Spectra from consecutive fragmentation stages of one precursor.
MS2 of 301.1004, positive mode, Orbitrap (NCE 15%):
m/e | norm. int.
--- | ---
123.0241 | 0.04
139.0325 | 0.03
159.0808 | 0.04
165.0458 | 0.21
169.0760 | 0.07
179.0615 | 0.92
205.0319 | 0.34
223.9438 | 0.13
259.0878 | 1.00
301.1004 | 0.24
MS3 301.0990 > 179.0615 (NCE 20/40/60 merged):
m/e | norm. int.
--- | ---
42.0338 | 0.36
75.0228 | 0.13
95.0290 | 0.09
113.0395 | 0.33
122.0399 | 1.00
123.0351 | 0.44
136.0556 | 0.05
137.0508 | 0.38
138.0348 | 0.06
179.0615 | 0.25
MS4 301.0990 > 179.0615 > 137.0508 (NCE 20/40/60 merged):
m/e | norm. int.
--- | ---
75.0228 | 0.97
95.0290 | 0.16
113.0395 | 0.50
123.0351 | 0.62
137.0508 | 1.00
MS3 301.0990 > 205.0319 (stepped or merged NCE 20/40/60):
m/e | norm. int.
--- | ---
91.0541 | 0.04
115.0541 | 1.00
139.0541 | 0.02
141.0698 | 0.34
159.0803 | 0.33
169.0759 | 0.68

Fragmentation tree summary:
C16H17N2O2S+ -(C5H8N2)-> C11H9O2S+
adduct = [M+H]+
formula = C16H16N2O2S
smiles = Cc1ccc2cc(S(=O)(=O)n3nc(C)cc3C)ccc2c1
